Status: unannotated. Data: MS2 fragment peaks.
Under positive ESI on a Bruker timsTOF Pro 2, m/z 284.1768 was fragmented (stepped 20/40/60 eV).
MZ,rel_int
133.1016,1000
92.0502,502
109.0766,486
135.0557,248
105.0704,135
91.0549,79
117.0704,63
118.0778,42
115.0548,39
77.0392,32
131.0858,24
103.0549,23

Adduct [M+H]+ -> M = 284.1768 - 1.0073 = 283.1695 Da
Candidates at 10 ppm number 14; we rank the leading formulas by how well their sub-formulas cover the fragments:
C17H21N3O +3.7 ppm, 100%
C14H22FN3O2 -0.3 ppm, 99%
C14H25N3OS -8.2 ppm, 99%
Rather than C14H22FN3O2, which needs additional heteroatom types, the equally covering C17H21N3O is selected (+3.7 ppm, RDBE 9).
Explaining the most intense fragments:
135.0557 C7H7N2O+, loss of C10H15N
133.1016 C10H13+, loss of C7H9N3O
109.0766 C6H9N2+, loss of C11H13NO
105.0704 C8H9+, loss of C9H13N3O
92.0502 C6H6N+, loss of C11H16N2O
We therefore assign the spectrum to N(Cc1c(C)cc(C)cc1C)C(=O)NCc1ccccn1, a compound of formula C17H21N3O.
